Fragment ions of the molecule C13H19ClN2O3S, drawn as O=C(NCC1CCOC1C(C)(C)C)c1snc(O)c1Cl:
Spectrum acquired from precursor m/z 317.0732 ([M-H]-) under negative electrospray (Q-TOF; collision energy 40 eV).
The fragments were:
mz,intensity,formula
69.976,23,C2NS-
90.942,372,
123.015,33,
132.940,366,C3ClNOS-
139.969,94,C4N2O2S-
165.061,322,
180.085,337,
210.095,323,
317.073,999,C13H18ClN2O3S-
